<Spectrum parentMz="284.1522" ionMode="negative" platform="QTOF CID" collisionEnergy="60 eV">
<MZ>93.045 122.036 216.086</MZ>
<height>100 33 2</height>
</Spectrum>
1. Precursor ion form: [M-H]-
2. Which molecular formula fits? C15H19N5O
3. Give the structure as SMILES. C1CCCC1n1ncc(NC(=O)c2ccnnc2C)c1C
4. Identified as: N-(1-cyclopentyl-5-methyl-1H-pyrazol-4-yl)-3-methylpyridazine-4-carboxamide
